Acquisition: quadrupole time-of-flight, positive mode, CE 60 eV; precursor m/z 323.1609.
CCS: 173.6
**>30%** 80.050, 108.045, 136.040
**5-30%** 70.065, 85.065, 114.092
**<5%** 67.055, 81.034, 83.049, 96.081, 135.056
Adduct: [M+H]+
Formula: C16H22N2O5
Groups: ester, amide, methoxy, pyridine
Smiles: C(CC(=O)OC)N(CC1CCCO1)C(=O)c1ccc(C)[nH]c1=O
